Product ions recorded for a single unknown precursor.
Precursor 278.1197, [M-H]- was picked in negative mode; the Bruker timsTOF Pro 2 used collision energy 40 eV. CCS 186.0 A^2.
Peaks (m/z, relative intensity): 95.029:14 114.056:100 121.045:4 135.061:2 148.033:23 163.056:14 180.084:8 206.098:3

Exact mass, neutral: 279.1271. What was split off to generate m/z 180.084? C5H6O2. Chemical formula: C15H18FNO3. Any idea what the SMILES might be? CC(CC(=O)NC1CC(C(=O)O)C1)c1ccc(F)cc1.
